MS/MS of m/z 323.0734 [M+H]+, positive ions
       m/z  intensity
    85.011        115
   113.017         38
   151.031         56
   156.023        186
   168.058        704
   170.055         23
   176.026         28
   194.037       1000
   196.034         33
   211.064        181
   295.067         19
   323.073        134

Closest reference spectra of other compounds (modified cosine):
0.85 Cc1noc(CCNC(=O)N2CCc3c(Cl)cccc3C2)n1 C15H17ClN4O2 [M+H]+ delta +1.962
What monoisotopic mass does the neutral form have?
322.0655
Formula:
C14H15ClN4OS
Structure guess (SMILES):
CC(NC(=O)N1CCc2cc(Cl)ccc2C1)c1csnn1
Instrument:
Bruker timsTOF Pro 2
Which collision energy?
20 eV
CCS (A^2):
175.9
